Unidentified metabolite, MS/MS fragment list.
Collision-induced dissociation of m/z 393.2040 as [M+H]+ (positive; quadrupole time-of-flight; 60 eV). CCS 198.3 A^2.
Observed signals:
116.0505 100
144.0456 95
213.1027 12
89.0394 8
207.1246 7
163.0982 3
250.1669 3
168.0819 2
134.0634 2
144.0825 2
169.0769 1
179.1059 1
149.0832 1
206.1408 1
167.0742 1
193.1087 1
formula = C21H24N6O2
groups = amide, aniline nitrogen, benzene ring, indole, piperazine, morpholine, pyrimidine
smiles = O=C(c1cccc2[nH]ccc12)N1CCN(c2cc(N3CCOCC3)ncn2)CC1
